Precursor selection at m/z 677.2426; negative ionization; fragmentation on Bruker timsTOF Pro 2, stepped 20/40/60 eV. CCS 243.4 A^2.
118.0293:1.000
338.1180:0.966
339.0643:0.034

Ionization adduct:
[2M-H]-
Proposed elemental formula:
C15H21N3O4S
Annotated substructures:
alcohol, tertiary amine, nitrile, sulfonamide, benzene ring, pyrrolidine
Deduced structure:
C1CN(CC(O)COc2ccccc2C#N)CC1S(=O)(=O)NC
